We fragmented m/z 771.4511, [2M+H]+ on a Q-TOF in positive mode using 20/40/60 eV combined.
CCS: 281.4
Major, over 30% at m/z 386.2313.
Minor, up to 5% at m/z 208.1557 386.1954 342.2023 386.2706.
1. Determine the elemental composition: C19H27N7O2
2. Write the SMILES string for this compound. CC1Cc2c(C(=O)N3CCN(c4ccnc(N(C)C)n4)CC3)n[nH]c2C(C)O1
